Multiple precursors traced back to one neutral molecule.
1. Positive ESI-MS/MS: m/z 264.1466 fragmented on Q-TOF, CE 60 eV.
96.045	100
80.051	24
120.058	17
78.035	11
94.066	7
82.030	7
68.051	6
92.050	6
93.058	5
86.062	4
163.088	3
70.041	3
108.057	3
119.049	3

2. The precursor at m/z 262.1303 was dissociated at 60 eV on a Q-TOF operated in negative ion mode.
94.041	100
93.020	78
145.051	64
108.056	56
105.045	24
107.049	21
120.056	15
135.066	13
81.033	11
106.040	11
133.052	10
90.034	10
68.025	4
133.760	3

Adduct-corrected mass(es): 263.1393 from 264.1466 as [M+H]+; 263.1376 from 262.1303 as [M-H]-.
1. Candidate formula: C12H17N5O2
2. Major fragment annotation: from the [M-H]- precursor, 145.051 C7H5N4-; 108.056 C5H6N3-; 105.045 C6H5N2-; 94.041 C4H4N3-; 93.020 C3HN4-
3. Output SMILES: COC1CC(c2ncn[nH]2)N(Cc2cc(C)no2)C1
